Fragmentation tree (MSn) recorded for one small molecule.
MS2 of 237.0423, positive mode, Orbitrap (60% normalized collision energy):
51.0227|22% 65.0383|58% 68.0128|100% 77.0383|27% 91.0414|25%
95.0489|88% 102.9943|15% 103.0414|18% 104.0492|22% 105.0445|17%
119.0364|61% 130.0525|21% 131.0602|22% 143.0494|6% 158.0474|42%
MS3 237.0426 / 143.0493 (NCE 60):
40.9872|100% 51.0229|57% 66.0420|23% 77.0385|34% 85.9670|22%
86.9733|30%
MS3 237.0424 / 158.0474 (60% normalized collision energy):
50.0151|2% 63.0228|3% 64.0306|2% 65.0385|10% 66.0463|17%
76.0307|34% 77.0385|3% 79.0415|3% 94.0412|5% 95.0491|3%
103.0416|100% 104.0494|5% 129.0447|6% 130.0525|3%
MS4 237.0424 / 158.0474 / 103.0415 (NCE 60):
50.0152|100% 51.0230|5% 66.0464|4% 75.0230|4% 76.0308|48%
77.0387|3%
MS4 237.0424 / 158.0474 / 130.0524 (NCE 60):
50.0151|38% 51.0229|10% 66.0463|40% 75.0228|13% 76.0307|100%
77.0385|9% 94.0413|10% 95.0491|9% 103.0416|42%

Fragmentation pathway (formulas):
C11H10ClN2O2+, minus C2H4ClO gives C9H6N2O+, minus C2HNO gives C7H5N+
C11H10ClN2O2+, minus C2H4ClO gives C9H6N2O+, minus CO gives C8H6N2+
Ionized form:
[M+H]+
What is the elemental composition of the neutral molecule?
C11H9ClN2O2
Structure, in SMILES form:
COc1cc(Cl)nn(-c2ccccc2)c1=O
